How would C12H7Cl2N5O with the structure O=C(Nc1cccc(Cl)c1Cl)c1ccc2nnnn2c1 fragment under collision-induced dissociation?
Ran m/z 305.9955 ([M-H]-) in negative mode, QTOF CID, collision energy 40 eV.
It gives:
89.015 (182), 91.031 (999), 116.025 (804), 151.030 (327), 151.991 (724), 159.972 (140), 163.031 (111), 177.033 (113), 178.041 (433), 191.002 (630), 203.001 (114), 205.029 (48), 206.036 (270), 215.002 (114), 241.005 (43), 242.013 (366)
